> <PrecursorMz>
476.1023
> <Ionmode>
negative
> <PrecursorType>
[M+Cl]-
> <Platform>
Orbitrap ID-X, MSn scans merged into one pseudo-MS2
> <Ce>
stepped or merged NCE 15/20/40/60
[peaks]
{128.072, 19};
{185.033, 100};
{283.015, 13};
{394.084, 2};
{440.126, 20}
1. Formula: C20H22F3N3O3S
2. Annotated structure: CCOC(=O)C1CCN(C(=O)Cc2csc(Nc3cccc(C(F)(F)F)c3)n2)CC1
